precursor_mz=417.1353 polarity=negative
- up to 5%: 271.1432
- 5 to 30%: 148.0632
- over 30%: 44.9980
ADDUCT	[M+HCOO]-
FORMULA	C17H20N6O2S
RDBE	11
GROUPS	amide; piperidine; thiophene
SMILES	O=C(CCc1nc(-c2cccs2)no1)N1CCC(Cn2ccnn2)CC1
INSTRUMENT	Orbitrap ID-X
COLLISION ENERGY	NCE 60
